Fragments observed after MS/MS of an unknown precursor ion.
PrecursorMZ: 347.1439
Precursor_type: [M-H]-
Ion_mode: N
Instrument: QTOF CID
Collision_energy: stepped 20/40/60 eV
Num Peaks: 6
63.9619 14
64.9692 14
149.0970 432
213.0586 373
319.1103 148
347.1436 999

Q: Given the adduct [M-H]-, what is the neutral mass? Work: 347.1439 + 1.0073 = 348.1512 Da.
10 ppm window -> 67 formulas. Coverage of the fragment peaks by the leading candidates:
C18H24N2O3S +1.2 ppm, 100%
C16H29O4PS -3.6 ppm, 100%
C17H29ClO3S -4.1 ppm, 100%
Fragments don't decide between C18H24N2O3S and C16H29O4PS here. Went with C18H24N2O3S (+1.2 ppm, RDBE 8).
Peak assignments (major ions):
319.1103 C16H19N2O3S-, loss of ethylene (C2H4)
213.0586 C10H13O3S-, loss of C8H10N2
149.0970 C10H13O-, loss of C8H10N2O2S
Result: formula C18H24N2O3S, SMILES CCOc1cc(C)c(C(C)C)cc1S(=O)(=O)NCc1cccnc1
